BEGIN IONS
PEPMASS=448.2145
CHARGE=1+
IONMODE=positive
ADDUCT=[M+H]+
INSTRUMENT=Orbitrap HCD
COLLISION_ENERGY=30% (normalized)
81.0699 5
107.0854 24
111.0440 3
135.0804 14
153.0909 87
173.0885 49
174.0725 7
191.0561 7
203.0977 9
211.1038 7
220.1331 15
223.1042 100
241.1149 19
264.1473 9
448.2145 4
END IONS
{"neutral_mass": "447.2082", "precursor_ion": "C22H28F2N5O3+", "fragments": "153.0909 C9H13O2+, 135.0804 C9H11O+, 111.0440 C6H7O2+, 107.0854 C8H11+, 81.0699 C6H9+", "formula": "C22H27F2N5O3", "groups": "carboxylic acid, amide, pyridine", "smiles": "CC(F)(F)c1ccc(Cn2cc(CCNC(=O)C34CCC(C(=O)O)(CC3)CC4)nn2)nc1"}
